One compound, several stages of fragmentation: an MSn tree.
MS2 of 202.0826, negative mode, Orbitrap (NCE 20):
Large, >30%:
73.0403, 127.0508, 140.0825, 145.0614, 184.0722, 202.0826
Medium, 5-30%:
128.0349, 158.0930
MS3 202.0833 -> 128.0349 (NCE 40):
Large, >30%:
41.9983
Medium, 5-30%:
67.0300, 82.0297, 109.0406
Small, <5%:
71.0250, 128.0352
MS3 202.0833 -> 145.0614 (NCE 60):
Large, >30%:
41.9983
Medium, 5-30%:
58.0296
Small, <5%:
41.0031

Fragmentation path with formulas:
C7H12N3O4- -(C2H6N2O)-> C5H6NO3-
C7H12N3O4- -(C2H3NO)-> C5H9N2O3-
Adduct: [M-H]-
Formula: C7H13N3O4
Smiles: NCC(=O)NC(CCC(N)=O)C(=O)O
Name: Glycyl-l-glutamine
